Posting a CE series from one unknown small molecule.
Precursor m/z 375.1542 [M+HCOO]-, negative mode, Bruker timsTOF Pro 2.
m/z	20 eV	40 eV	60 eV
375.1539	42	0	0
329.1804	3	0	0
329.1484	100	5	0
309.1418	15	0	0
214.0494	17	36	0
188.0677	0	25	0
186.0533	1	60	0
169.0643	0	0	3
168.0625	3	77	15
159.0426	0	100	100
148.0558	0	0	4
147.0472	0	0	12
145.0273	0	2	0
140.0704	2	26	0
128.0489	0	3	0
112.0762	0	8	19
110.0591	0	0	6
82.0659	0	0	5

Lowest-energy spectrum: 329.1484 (C16H20F3N2O2-) on top. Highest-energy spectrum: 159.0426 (C8H6F3-) on top.
Molecular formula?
C16H21F3N2O2
Canonical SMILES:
Cc1cc(C(F)(F)F)ccc1CNC(=O)NC1CCC(CO)C1
Name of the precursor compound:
3-[(1S,3R)-3-(hydroxymethyl)cyclopentyl]-1-{[2-methyl-4-(trifluoromethyl)phenyl]methyl}urea
